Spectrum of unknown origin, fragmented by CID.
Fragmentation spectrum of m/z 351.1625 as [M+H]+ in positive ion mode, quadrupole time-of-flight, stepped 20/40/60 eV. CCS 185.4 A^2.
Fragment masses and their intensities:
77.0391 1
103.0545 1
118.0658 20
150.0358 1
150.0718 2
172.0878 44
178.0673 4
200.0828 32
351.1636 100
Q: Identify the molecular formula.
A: C20H19FN4O
Q: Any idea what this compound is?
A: 1-(8-fluoro-1,2,3,4-tetrahydroquinolin-1-yl)-2-(4-methyl-5-phenyl-4H-1,2,4-triazol-3-yl)ethan-1-one
Q: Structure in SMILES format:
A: Cn1c(CC(=O)N2CCCc3cccc(F)c32)nnc1-c1ccccc1
